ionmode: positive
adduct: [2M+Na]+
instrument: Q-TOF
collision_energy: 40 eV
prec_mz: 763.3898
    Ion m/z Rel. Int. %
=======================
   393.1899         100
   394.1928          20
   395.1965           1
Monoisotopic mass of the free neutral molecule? 370.2005
Predicted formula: C20H26N4O3
IHD? 10
